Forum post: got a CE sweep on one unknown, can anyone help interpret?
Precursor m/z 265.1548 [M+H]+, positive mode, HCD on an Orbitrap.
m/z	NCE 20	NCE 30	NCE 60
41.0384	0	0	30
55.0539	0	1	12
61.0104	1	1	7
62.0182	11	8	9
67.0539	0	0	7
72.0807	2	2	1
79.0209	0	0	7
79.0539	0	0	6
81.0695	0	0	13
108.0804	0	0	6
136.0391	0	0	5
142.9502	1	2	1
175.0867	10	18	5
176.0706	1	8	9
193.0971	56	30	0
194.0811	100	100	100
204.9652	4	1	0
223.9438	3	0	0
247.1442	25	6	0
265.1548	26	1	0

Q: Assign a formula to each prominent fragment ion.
247.1442 C14H19N2O2+; 194.0811 C10H12NO3+; 193.0971 C10H13N2O2+; 175.0867 C10H11N2O+; 55.0539 C4H7+; 41.0384 C3H5+
Molecular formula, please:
C14H20N2O3
Title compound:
1-cyclopropyl-N-(1-hydroxy-2-methylpropan-2-yl)-6-methyl-4-oxo-1,4-dihydropyridine-3-carboxamide
Which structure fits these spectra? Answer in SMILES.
Cc1cc(=O)c(C(=O)NC(C)(C)CO)cn1C1CC1
